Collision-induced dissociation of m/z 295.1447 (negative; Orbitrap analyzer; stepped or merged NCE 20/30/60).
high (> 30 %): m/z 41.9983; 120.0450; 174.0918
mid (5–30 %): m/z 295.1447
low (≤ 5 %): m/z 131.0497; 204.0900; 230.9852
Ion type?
[M-H]-
Candidate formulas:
C10H24N4O4S (+0.5 ppm), C13H21ClN6 (+1.2 ppm), C18H20N2O2 (-1.7 ppm), C13H23F3N2S (-4.8 ppm); 12 CHNOPSFCl formulas within 5 ppm
What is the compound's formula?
C18H20N2O2
Annotate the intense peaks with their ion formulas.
174.0918 C11H12NO-, 120.0450 C7H6NO-, 41.9983 CNO-
SMILES:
C(C)NC(=O)C(Cc1ccccc1)NC(=O)c1ccccc1
